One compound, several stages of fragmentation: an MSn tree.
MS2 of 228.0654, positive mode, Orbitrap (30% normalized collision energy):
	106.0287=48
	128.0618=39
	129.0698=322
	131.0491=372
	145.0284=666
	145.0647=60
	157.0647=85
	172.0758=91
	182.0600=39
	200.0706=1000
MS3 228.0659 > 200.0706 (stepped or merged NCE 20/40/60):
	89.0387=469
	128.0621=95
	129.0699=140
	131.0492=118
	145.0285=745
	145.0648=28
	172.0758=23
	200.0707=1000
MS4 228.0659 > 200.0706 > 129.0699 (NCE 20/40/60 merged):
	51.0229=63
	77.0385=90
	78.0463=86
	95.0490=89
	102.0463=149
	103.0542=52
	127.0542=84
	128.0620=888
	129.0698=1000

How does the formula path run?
C13H10NO3+ -(CO)-> C12H10NO2+
Question: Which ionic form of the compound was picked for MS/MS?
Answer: [M+H-H2O]+
Question: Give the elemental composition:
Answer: C13H11NO4
Question: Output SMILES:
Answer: O=C(NC1(C(=O)O)CC1)c1cc2ccccc2o1
